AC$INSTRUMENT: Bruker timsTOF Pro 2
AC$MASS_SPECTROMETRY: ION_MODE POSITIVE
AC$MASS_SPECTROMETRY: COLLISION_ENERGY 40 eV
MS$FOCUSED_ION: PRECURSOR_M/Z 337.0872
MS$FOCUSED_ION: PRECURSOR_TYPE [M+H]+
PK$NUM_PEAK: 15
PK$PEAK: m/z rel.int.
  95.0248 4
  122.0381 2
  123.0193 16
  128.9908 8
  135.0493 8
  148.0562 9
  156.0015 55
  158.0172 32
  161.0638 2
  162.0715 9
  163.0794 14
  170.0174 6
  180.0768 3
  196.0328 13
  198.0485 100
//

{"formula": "C15H14ClFN4O2", "smiles": "O=C(NC1CCN(c2ccc(Cl)c(F)c2)C1)c1ccc(=O)[nH]n1"}
